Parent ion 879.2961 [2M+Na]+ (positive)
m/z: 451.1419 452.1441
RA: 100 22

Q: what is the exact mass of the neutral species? 428.1518
What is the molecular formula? C21H24N4O4S
Instrument: Bruker timsTOF Pro 2
Which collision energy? 40 eV
CCS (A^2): 285.1
